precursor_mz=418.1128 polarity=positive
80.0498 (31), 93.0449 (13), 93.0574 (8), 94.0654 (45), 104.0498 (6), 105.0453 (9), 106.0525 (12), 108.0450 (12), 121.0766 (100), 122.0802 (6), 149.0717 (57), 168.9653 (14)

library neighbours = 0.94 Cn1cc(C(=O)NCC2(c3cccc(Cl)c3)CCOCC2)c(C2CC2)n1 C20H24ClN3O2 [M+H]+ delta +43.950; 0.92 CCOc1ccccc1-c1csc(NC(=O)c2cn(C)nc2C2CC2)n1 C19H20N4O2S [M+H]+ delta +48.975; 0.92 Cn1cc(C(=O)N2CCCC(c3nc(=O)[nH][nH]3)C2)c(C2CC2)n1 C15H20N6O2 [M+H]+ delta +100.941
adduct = [M+H]+
neutral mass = 417.1052
formula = C20H24BrN3O2
fragments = 149.0717 C8H9N2O+; 121.0766 C7H9N2+; 94.0654 C6H8N+
smiles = Brc1ccc(C2(CNC(=O)c3cn(C)nc3C3CC3)CCOCC2)cc1
instrument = Bruker timsTOF Pro 2
collision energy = 60 eV
ccs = 192.9
